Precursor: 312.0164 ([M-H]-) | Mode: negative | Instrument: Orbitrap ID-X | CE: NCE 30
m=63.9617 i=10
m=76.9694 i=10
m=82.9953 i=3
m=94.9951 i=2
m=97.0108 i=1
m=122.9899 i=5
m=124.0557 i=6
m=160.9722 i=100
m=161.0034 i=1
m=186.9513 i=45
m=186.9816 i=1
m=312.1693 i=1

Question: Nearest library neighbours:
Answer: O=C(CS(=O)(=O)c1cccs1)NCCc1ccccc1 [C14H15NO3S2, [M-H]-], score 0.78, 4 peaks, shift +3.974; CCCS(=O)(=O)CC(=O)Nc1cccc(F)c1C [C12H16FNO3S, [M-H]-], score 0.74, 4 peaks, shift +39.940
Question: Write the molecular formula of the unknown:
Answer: C13H12FNO3S2
Question: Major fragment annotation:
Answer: 186.9513 C6H3O3S2-; 124.0557 C7H7FN-; 82.9953 C4H3S-; 76.9694 CHO2S-; 63.9617 O2S-
Question: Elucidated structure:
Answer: Cc1ccc(F)cc1NC(=O)CS(=O)(=O)c1cccs1
